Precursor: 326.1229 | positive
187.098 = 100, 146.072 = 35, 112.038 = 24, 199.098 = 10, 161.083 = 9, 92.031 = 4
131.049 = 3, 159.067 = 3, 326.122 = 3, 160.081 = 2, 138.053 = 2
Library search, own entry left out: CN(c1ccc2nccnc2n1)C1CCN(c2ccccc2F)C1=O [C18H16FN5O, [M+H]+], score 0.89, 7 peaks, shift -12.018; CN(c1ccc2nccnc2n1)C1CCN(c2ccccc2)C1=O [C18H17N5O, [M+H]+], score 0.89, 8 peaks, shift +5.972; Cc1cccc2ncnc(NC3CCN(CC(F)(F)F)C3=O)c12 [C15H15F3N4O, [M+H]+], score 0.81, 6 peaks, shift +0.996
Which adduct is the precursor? [M+H]+
Formulas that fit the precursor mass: C14H14F3N5O (+1.8 ppm), C10H16N9O2P (-2.6 ppm), C13H18F3NO5 (+5.9 ppm); 46 CHNOPSFCl formulas within 10 ppm
Write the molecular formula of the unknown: C14H14F3N5O
Which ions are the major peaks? 199.098 C11H11N4+; 187.098 C10H11N4+; 161.083 C8H9N4+; 112.038 C3H5F3N+; 92.031 C3H4F2N+
RDBE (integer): 9
Functional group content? lactam, pyridine, trifluoromethyl
Please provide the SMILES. CN(c1ccc2nccnc2n1)C1CCN(CC(F)(F)F)C1=O
Give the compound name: 3-[methyl({pyrido[2,3-b]pyrazin-6-yl})amino]-1-(2,2,2-trifluoroethyl)pyrrolidin-2-one
Instrument: Bruker timsTOF Pro 2
CE: 40 eV
Collision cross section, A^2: 166.3
